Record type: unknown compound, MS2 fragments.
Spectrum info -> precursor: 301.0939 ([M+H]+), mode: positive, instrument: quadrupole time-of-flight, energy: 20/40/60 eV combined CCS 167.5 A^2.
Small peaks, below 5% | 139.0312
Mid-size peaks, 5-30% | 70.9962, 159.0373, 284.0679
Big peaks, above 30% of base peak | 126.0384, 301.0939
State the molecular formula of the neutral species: C12H14F2N4OS. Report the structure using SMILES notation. CCc1nc(CNC(=O)c2ccn(CC(F)F)n2)cs1.
